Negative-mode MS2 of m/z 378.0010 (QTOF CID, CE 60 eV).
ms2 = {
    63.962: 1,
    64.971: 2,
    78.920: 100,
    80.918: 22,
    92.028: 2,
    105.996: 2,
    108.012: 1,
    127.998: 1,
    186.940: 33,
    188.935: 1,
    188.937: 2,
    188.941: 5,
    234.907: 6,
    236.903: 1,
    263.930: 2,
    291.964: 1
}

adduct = [M-H]-
neutral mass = 379.0089
formula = C13H18BrNO5S
precursor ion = C13H17BrNO5S-
smiles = c1cc(Br)c(OC)cc1S(=O)(=O)N(CC)CC(C)C(=O)O
name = 3-(N-ethyl-4-bromo-3-methoxybenzenesulfonamido)-2-methylpropanoic acid
